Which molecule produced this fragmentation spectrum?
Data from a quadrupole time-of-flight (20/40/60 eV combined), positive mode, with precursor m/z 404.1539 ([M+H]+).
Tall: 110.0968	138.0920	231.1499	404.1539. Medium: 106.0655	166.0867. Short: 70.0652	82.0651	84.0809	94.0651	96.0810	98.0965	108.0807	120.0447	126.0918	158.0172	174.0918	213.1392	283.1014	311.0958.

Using [M+H]+, the arithmetic 404.1539 - 1.0073 gives 403.1466 Da for M.
Taking C21H23ClFN3O2 from the 126 candidates at 10 ppm (+0.8 ppm error, RDBE 11).
Going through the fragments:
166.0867 C9H12NO2+, loss of C12H12ClFN2
110.0968 C7H12N+, loss of C14H12ClFN2O2
106.0655 C7H8N+, loss of C14H16ClFN2O2
94.0651 C6H8N+, loss of C15H16ClFN2O2
82.0651 C5H8N+, loss of C16H16ClFN2O2
The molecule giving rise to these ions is CC(C(=O)Nc1ccc(F)cc1Cl)N1CCC(C(=O)Nc2ccccc2)CC1 (C21H23ClFN3O2).
